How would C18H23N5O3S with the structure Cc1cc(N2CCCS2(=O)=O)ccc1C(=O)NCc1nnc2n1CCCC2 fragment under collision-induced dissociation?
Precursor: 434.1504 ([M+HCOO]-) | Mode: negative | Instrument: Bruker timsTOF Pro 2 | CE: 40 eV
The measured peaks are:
177.078 (8) [C8H9N4O-] 296.151 (100) [C16H18N5O-] 297.144 (4) 324.185 (5) [C18H22N5O-] 325.190 (3) [C18H23N5O-] 388.145 (50) [C18H22N5O3S-]
